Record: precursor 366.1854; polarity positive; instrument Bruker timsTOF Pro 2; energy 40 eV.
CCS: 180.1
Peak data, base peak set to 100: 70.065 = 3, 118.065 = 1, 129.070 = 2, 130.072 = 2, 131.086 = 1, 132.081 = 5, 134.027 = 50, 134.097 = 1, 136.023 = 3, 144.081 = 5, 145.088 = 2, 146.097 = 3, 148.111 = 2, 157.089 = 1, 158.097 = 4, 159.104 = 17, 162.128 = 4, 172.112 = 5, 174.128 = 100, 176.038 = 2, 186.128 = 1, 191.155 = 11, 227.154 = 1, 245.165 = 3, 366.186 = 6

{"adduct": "[M+H]+", "formula": "C18H27N3O3S", "smiles": "CN(C)c1cccc(C2CCCN2C(=O)CCN2CCCS2(=O)=O)c1"}
